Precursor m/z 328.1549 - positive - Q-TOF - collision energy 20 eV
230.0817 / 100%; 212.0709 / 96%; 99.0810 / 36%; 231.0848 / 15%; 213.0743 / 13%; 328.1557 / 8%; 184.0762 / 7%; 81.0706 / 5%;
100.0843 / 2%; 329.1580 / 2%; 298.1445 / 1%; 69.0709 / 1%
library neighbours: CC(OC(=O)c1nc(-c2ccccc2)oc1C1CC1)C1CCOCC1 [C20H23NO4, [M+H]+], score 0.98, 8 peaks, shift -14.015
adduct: [M+H]+
candidate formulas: C19H21NO4 (+1.7 ppm), C17H26FNS2 (-4.4 ppm), C12H18FN7O3 (+6.4 ppm); 39 CHNOPSFCl formulas within 10 ppm
formula: C19H21NO4
fragments: 230.0817 C13H12NO3+, 212.0709 C13H10NO2+, 99.0810 C6H11O+
rdbe: 10
name: 1-(oxolan-3-yl)ethyl 5-cyclopropyl-2-phenyl-1,3-oxazole-4-carboxylate
smiles: CC(OC(=O)c1nc(-c2ccccc2)oc1C1CC1)C1CCOC1
